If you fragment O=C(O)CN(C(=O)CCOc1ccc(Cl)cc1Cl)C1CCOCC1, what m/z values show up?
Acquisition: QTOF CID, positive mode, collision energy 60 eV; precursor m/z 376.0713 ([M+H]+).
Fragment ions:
High: 111.000 [C6H4Cl+] 144.961 [C6H3Cl2+] 146.977 [C6H5Cl2+] 174.971 [C7H5Cl2O+].
CCS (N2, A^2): 187.6
